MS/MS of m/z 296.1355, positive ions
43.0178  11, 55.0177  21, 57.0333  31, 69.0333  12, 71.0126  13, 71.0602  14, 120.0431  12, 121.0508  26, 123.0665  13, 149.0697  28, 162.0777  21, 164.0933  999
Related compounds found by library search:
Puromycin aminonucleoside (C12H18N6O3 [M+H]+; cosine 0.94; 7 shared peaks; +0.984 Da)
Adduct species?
[M+H]+
Formulas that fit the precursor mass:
C12H17N5O4 (+0.6 ppm), C12H23ClFN3S (-1.0 ppm), C12H25NO3S2 (+2.2 ppm); 9 CHNOPSFCl formulas within 5 ppm
Based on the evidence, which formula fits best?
C12H17N5O4
Key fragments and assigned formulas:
164.0933 C7H10N5+; 57.0333 C3H5O+
To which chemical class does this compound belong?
Nucleosides, nucleotides, and analogues / Purine nucleosides
Which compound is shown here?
N6,N6-Dimethyladenosine
What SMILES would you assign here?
CN(C)c1ncnc2c1ncn2C1OC(CO)C(O)C1O
Which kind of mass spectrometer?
Orbitrap ID-X
CE:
NCE 60
